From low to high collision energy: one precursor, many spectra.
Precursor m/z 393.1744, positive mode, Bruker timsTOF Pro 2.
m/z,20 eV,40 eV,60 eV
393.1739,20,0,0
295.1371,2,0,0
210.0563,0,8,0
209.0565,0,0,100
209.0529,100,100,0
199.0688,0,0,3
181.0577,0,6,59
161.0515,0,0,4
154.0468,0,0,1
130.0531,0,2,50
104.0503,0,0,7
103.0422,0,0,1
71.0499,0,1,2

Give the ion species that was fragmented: [M+H]+
Which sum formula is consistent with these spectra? C19H22F2N4O3
What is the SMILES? Cn1c(C(F)F)nc2cc(C(=O)N3CCN(C(=O)C4CCCO4)CC3)ccc21
